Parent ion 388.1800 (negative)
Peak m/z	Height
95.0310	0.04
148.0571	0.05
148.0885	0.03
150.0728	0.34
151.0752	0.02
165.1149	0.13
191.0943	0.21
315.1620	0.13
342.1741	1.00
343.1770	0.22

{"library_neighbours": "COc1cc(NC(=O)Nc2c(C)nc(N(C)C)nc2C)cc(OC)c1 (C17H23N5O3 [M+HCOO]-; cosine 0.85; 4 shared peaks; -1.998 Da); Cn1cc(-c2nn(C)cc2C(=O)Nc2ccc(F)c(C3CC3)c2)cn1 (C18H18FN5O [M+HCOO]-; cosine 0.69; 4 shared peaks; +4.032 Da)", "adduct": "[M+HCOO]-", "candidate_formulas": "C18H22FN5O (+2.8 ppm), C18H25N5S (-3.7 ppm), C19H31Cl2N (-4.5 ppm), C15H28F3NO2S (+7.3 ppm); 35 CHNOPSFCl formulas within 10 ppm", "formula": "C18H22FN5O", "fragments": "342.1741 C18H21FN5O-; 315.1620 C17H20FN4O-; 191.0943 C9H11N4O-; 165.1149 C8H13N4-; 150.0728 C9H9FN-", "smiles": "CCc1nc2n(n1)CC(NC(=O)NC1CC1c1cccc(F)c1)CC2", "instrument": "Bruker timsTOF Pro 2", "collision_energy": "20/40/60 eV combined", "ccs": "204.2"}
